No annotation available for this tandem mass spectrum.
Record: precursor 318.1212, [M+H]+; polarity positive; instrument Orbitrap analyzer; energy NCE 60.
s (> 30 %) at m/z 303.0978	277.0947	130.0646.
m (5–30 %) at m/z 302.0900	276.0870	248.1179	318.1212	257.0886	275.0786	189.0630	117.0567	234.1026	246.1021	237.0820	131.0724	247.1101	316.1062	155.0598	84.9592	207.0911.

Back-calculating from [M+H]+, 318.1212 - 1.0073 yields a neutral mass of 317.1139 Da.
Formula: C17H14F3N3, -0.2 ppm, RDBE 11 (one of 22 candidates at 5 ppm).
My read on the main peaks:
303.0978 C16H12F3N3+, loss of a methyl radical (CH3)
302.0900 C16H11F3N3+, loss of CH4
275.0786 C15H10F3N2+, loss of C2H5N
248.1179 C16H14N3+, loss of CHF3
247.1101 C16H13N3+, loss of CH2F3
246.1021 C16H12N3+, loss of CH3F3
234.1026 C15H12N3+, loss of C2H3F3
155.0598 C10H7N2+, loss of C7H8F3N
Fragment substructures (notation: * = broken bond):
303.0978 *c1nn2c(C(F)(F)F)c3c(nc2c1-c1ccccc1)CCC3
302.0900 *c1nn2c(C(F)(F)F)c3c(nc2c1-c1ccccc1)CCC3
248.1179 *c1c2c(nc3c(-c4ccccc4)c(C)nn13)CCC2
247.1101 *c1c2c(nc3c(-c4ccccc4)c(C)nn13)CCC2
ID: n1c2c(c(C(F)(F)F)n3nc(C)c(-c4ccccc4)c13)CCC2  FORMULA: C17H14F3N3
